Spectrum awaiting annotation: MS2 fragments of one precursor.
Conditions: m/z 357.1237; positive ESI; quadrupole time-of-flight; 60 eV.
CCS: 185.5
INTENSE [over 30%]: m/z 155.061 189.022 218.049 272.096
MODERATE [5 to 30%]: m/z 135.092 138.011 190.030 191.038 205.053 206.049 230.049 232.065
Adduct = [M+H]+
Neutral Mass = 356.1152
Formula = C17H17ClN6O
Rdbe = 12
Groups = alcohol, aniline nitrogen, benzene ring, pyrrolidine, pyrimidine, aryl chloride
Smiles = OC1(Cn2ccnn2)CCN(c2ccnc(-c3cccc(Cl)c3)n2)C1
